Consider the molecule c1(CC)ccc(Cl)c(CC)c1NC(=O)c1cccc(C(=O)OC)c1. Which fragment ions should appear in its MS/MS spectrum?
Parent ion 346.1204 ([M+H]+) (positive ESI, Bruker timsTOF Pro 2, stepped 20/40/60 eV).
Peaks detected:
strong (>30%): 135.045 163.040 346.121
medium (5-30%): 75.023 103.018 119.013 120.021 318.090
weak (<5%): 77.039 107.050 310.145
CCS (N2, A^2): 184.2
